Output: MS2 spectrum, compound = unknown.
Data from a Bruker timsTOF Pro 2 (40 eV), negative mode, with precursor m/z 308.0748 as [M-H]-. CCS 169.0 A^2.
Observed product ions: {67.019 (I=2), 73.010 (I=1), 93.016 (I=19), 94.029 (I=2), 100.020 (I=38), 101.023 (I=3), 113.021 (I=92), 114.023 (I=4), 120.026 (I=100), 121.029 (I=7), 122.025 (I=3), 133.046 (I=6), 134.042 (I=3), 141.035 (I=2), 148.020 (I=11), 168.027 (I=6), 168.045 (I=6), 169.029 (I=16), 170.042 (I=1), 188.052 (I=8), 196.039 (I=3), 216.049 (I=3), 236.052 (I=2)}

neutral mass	309.0813
fragments	188.052 C11H7FNO-, 148.020 C8H3FNO-, 120.026 C7H3FN-, 113.021 C6H3F2-, 100.020 C7H2N-
formula	C15H13F2NO4
groups	carboxylic acid, amide, benzene ring, furan, aryl fluoride
smiles	O=C(O)CCN(Cc1cccc(F)c1F)C(=O)c1ccoc1
